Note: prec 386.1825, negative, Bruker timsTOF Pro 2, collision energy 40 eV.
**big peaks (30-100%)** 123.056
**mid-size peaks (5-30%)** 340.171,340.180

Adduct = [M+HCOO]-
Precursor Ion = C19H24N5O4-
Fragments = 340.180 C18H22N5O2-, 123.056 C6H7N2O-
Formula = C18H23N5O2
Rdbe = 10
Name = 1-methyl-N2-{[(2R,3S)-1-methyl-2-(pyridin-3-yl)pyrrolidin-3-yl]methyl}-1H-pyrrole-2,4-dicarboxamide
Smiles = CN1CCC(CNC(=O)c2cc(C(N)=O)cn2C)C1c1cccnc1
